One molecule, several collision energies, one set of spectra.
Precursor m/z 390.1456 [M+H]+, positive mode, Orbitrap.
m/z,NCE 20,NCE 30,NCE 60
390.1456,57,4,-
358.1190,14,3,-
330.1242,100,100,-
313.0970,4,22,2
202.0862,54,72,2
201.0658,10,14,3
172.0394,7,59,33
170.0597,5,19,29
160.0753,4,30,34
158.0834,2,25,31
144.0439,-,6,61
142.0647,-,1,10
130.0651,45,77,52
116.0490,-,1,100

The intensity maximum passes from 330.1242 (C20H16N3O2+) at low energy to 116.0490 (C8H6N+) at high energy.
{"fragments": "358.1190 C21H16N3O3+, 330.1242 C20H16N3O2+, 313.0970 C20H13N2O2+, 202.0862 C12H12NO2+, 201.0658 C11H9N2O2+, 172.0394 C10H6NO2+, 170.0597 C11H8NO+, 160.0753 C10H10NO+", "formula": "C22H19N3O4", "class": "Carboxylic acids and derivatives", "smiles": "COC(=O)C(Cc1c[nH]c2ccccc12)NC(=O)c1cc(=O)[nH]c2ccccc12"}
